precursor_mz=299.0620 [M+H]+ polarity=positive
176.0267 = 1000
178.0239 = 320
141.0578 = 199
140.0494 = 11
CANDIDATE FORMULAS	C13H15ClN2O2S (+1.5 ppm), C11H8F6N2O (+2.2 ppm), C11H6N8O3 (-5.2 ppm); 64 CHNOPSFCl formulas within 10 ppm
FORMULA	C13H15ClN2O2S
PRECURSOR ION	C13H16ClN2O2S+
FRAGMENTS	176.0267 C10H7ClN+; 141.0578 C10H7N+
NAME	[(5-chloroquinolin-8-yl)methyl](2-methanesulfonylethyl)amine
SMILES	O=S(C)(=O)CCNCc1ccc(Cl)c2cccnc12
INSTRUMENT	Bruker timsTOF Pro 2
COLLISION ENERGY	40 eV
CCS	158.9
